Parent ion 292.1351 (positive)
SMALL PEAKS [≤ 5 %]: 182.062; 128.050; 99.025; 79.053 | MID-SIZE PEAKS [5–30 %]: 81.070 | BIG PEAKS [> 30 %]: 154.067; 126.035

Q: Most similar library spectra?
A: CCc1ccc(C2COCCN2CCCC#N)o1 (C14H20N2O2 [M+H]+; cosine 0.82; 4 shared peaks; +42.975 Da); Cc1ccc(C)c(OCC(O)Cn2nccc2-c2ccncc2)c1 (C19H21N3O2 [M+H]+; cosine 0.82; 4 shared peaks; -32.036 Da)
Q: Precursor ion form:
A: [M+H-H2O]+
Q: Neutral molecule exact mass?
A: 309.1376
Q: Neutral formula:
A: C16H20FNO4
Q: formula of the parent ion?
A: C16H19FNO3+
Q: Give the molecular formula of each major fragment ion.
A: 154.067 C8H9FNO+; 128.050 C6H7FNO+; 126.035 C6H5FNO+; 81.070 C6H9+
Q: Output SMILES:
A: c1cc(NC(=O)C2CCCC(C(=O)O)C2)c(F)cc1OCC
Q: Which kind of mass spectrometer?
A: Bruker timsTOF Pro 2
Q: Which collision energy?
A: 40 eV
Q: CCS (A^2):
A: 169.3
